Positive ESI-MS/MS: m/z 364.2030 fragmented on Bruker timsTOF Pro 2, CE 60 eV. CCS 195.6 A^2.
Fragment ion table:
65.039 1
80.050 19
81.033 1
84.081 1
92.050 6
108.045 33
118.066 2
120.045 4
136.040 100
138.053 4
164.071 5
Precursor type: [M+H]+
Possible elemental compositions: C11H28ClF2N7O2 (-1.1 ppm), C22H25N3O2 (+2.9 ppm), C14H29N5O4S (+4.7 ppm); 41 CHNOPSFCl formulas within 10 ppm
Predicted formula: C22H25N3O2
Assign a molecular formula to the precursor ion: C22H26N3O2+
Identify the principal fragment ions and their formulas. 136.040 C7H6NO2+, 108.045 C6H6NO+, 80.050 C5H6N+
What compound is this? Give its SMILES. CCOc1nc(C)ccc1C(=O)N1CCC(c2c[nH]c3ccccc23)CC1
Title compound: 3-[1-(2-ethoxy-6-methylpyridine-3-carbonyl)piperidin-4-yl]-1H-indole
